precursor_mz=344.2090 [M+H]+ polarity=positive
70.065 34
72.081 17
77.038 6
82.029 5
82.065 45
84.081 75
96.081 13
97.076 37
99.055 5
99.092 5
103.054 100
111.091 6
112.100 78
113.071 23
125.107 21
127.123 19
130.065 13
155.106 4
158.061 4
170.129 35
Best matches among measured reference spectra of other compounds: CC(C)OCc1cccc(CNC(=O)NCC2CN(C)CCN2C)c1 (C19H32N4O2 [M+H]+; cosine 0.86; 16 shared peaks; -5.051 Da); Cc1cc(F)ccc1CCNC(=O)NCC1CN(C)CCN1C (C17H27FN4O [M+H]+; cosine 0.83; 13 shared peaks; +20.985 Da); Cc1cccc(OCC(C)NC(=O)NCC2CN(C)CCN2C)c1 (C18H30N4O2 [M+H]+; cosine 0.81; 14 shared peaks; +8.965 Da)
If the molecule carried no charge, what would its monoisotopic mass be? 343.2008
Possible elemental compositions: C12H31Cl2N7 (-0.2 ppm), C18H25N5O2 (+2.6 ppm), C13H25F4N5O (+6.4 ppm), C15H26F5N3 (-8.6 ppm); 28 CHNOPSFCl formulas within 10 ppm
What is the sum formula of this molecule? C18H25N5O2
Which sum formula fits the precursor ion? C18H26N5O2+
Assigned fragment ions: 112.100 C6H12N2+, 84.081 C5H10N+, 82.065 C5H8N+
Top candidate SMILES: CN1CCN(C)C(CNC(=O)NCc2coc(-c3ccccc3)n2)C1
Title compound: 1-[(1,4-dimethylpiperazin-2-yl)methyl]-3-[(2-phenyl-1,3-oxazol-4-yl)methyl]urea
Which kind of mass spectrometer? Bruker timsTOF Pro 2
Energy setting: 60 eV
CCS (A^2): 180.5
